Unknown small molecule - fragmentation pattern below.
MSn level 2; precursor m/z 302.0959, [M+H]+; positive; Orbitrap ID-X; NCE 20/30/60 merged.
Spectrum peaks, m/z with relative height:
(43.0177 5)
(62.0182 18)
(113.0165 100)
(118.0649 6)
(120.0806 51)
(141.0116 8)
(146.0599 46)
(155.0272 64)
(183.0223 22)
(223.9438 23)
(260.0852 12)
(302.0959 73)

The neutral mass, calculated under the [M+H]+ assumption, is 302.0959 - 1.0073 = 301.0886 Da.
We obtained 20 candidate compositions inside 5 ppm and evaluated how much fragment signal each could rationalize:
C15H15N3O2S +0.4 ppm, 94%
C14H17ClFNO3 +1.7 ppm, 77%
C12H16FN3O3S -3.4 ppm, 90%
Consensus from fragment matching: C15H15N3O2S (+0.4 ppm error, RDBE 10).
Peak-by-peak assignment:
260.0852 C13H14N3OS+, loss of ketene (C2H2O)
183.0223 C7H7N2O2S+, loss of C8H9N
155.0272 C6H7N2OS+, loss of C9H9NO
146.0599 C9H8NO+, loss of C6H8N2OS
141.0116 C5H5N2OS+, loss of C10H11NO
120.0806 C8H10N+, loss of C7H6N2O2S
113.0165 C4H5N2S+, loss of C11H11NO2
For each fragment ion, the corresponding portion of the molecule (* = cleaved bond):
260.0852 *Nc1nc(CC(=O)N2CCc3ccccc32)cs1
183.0223 *C(=O)Cc1csc(NC(C)=O)n1
155.0272 *Cc1csc(NC(C)=O)n1
146.0599 *C(=O)N1CCc2ccccc21
Output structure CC(=O)Nc1nc(CC(=O)N2CCc3ccccc32)cs1, formula C15H15N3O2S.
